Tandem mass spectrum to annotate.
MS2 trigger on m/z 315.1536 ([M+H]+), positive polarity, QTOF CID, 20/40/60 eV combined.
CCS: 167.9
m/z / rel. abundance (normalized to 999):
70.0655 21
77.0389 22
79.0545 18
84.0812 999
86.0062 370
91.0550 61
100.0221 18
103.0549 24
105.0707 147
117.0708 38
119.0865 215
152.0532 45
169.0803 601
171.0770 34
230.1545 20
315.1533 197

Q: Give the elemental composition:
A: C18H22N2OS
Q: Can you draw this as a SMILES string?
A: Cc1cccc(CCC(=O)N2CCCCC2c2nccs2)c1
